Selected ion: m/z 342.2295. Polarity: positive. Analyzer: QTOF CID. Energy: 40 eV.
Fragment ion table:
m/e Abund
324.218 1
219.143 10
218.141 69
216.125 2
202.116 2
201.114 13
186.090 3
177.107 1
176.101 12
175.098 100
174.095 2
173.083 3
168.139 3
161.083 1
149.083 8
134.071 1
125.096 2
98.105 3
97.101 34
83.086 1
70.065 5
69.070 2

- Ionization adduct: [M+H]+
- What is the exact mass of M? 341.2216
- Possible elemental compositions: C16H28FN5O2 (-1.4 ppm), C19H27N5O (+1.9 ppm), C19H35NS2 (+3.3 ppm), C15H33ClFN3O2 (-6.8 ppm), C12H32N5O4P (+8.9 ppm); 18 CHNOPSFCl formulas within 10 ppm
- Which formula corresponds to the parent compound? C19H27N5O
- Precursor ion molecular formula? C19H28N5O+
- Main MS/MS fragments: 218.141 C11H16N5+; 201.114 C11H13N4+; 175.098 C9H11N4+; 173.083 C9H9N4+; 168.139 C10H18NO+; 149.083 C7H9N4+; 97.101 C7H13+; 70.065 C4H8N+
- In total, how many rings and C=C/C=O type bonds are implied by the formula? 9
- Name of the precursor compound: 2-cyclohexyl-1-(4-{2-methylpyrazolo[1,5-a]pyrazin-4-yl}piperazin-1-yl)ethan-1-one
- Deduced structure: Cc1cc2c(N3CCN(C(=O)CC4CCCCC4)CC3)nccn2n1
